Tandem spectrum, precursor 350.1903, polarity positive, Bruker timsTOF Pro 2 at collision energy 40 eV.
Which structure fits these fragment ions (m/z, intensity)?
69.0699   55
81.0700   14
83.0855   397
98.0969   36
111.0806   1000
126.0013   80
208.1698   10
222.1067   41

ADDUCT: [M+H]+
NEUTRAL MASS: 349.1824
FORMULA: C18H27N3O2S
GROUPS: amide
SMILES: Cc1nscc1C(=O)NC1CCCCN(C(=O)C2(C(C)C)CC2)C1
